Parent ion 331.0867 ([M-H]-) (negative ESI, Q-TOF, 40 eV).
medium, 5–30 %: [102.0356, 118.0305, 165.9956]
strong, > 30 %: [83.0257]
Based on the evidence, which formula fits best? C15H16N4O3S
Q: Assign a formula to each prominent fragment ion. 118.0305 C7H4NO-; 102.0356 C7H4N-; 83.0257 C3H3N2O-
Number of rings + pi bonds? 10
Detected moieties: nitrile, sulfonamide, benzene ring
2D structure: Cc1nc(C2(NS(=O)(=O)c3ccc(C#N)cc3)CCCC2)no1
